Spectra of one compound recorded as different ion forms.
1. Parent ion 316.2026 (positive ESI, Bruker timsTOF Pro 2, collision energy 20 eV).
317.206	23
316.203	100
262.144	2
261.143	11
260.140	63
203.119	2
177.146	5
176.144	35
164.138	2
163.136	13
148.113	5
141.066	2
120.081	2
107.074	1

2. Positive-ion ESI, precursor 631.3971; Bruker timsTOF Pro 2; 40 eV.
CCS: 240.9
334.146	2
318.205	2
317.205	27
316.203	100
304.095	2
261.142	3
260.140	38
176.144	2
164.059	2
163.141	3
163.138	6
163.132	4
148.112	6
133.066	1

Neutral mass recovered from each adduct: 315.1953 from 316.2026 as [M+H]+, 315.1949 from 631.3971 as [2M+H]+.
Give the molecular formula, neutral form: C18H25N3O2. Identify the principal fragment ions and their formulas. from the [M+H]+ precursor, 260.140 C14H18N3O2+; 176.144 C12H18N+; 163.136 C11H17N+; 148.113 C10H14N+. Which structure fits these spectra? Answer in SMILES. CN(Cc1cc(=O)n(C)c(=O)n1C)c1ccc(C(C)(C)C)cc1.
